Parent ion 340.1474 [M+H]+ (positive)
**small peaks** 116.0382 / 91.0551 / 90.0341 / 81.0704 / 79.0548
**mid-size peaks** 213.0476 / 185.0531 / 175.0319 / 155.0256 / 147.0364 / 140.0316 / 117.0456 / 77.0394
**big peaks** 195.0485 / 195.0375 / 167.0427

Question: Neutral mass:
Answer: 339.1394
Question: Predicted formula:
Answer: C16H19F2N3O3
Question: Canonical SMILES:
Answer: C1CC(CCO)(NC(=O)c2cccc3[nH]c(C(F)F)nc23)CCO1
Question: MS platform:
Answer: Bruker timsTOF Pro 2
Question: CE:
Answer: 60 eV
Question: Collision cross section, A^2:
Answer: 174.5
